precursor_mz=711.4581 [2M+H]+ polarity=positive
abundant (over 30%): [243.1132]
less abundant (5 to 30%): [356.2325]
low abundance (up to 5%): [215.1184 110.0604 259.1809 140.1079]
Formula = C21H29N3O2
Groups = amide; aniline nitrogen; benzene ring; piperidine
Smiles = CC1CC(C)CN(C(=O)c2ccc(C)c(NCc3c(C)noc3C)c2)C1
Instrument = Bruker timsTOF Pro 2
Collision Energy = 60 eV
Ccs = 263.8
